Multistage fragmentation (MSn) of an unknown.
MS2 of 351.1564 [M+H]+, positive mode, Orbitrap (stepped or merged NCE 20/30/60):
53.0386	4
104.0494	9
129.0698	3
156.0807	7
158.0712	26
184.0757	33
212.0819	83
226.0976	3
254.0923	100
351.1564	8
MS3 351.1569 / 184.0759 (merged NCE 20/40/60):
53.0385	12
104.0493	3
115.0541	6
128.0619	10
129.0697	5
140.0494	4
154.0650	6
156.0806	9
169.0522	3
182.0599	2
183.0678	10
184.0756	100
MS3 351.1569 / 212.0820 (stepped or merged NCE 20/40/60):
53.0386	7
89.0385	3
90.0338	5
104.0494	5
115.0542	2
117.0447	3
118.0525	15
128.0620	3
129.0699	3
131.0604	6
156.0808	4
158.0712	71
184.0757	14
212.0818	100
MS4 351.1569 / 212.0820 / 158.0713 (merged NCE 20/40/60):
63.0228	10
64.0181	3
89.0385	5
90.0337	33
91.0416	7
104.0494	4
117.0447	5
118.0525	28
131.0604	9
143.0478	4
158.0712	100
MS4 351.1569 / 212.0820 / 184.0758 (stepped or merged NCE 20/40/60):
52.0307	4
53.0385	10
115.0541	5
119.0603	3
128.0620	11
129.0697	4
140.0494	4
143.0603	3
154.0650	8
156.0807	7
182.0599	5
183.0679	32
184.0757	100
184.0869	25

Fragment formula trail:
C18H19N6O2+, minus C6H9N3O gives C12H10N3O+, minus C3H2O gives C9H8N3+
C18H19N6O2+, minus C6H9N3O gives C12H10N3O+, minus N2 gives C12H10NO+
FORMULA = C18H18N6O2
NAME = EiM08-38283
SMILES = Cc1nc2c3ccccc3[nH]n2c(=O)c1CCC(=O)Nc1cnn(C)c1
